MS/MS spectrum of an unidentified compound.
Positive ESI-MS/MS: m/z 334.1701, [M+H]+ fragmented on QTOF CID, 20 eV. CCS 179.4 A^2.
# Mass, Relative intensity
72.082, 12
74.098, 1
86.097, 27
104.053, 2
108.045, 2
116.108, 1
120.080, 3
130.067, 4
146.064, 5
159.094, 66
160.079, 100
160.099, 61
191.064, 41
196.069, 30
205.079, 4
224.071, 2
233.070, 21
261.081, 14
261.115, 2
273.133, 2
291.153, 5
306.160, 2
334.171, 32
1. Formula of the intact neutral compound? C16H23N5OS
2. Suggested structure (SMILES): c1cc(C)c(-n2nnnc2CSCC(=O)N(CC)CC)c(C)c1
